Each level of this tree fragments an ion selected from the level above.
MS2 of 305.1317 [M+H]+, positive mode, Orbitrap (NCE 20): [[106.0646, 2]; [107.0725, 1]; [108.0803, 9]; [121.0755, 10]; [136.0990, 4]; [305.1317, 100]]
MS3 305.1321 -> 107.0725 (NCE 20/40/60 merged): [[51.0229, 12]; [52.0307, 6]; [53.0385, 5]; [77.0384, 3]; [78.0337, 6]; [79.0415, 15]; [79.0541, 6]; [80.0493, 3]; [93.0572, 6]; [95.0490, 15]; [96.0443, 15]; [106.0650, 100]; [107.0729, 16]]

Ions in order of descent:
C16H21N2O2S+ -(C9H12NO2S)-> C7H9N+
1. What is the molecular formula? C16H20N2O2S
2. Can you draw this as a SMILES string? c1(C(C)N(C)S(=O)(=O)c2cc(C)ccc2C)cccnc1
